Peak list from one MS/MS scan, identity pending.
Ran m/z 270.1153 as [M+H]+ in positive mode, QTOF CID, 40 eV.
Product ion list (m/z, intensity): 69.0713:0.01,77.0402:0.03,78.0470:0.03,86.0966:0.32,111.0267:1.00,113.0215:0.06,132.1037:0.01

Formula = C13H19NO3S
Smiles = CCC(C)C(NC(=O)Cc1ccc(C)s1)C(=O)O
